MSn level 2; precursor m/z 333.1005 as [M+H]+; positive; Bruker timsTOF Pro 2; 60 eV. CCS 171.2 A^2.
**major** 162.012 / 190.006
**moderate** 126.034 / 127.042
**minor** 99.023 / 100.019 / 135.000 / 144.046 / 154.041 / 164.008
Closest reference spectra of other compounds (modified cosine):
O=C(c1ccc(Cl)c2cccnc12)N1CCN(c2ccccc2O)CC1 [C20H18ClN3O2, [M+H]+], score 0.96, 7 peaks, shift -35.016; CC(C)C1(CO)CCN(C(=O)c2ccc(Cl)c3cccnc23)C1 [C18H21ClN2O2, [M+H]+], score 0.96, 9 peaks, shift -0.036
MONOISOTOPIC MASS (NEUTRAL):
332.0928
Give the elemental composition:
C17H17ClN2O3
Fragmentation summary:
190.006 C10H5ClNO+, 162.012 C9H5ClN+, 127.042 C9H5N+, 126.034 C9H4N+
Notes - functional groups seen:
carboxylic acid; amide; benzene ring; pyridine; piperidine; aryl chloride
Which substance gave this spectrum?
1-(5-chloroquinoline-8-carbonyl)-5-methylpiperidine-3-carboxylic acid
Assigned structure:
CC1CC(C(=O)O)CN(C(=O)c2ccc(Cl)c3cccnc23)C1
